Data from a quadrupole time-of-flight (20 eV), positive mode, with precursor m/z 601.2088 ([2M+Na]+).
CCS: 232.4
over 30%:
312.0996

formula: C11H19N3O4S
